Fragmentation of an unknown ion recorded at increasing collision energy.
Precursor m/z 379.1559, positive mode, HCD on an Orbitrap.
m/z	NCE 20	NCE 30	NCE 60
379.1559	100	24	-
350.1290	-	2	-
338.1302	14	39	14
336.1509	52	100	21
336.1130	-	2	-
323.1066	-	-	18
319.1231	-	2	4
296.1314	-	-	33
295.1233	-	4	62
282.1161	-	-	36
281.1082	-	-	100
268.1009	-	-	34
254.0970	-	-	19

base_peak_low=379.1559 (C24H19N4O+); base_peak_high=281.1082 (C20H13N2+)
1. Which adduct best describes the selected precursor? [M+H]+
2. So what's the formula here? C24H18N4O
3. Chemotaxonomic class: Carbazoles
4. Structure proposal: Cn1c2ccccc2c2c3c(c4c5ccccc5n(CCC#N)c4c21)CNC3=O
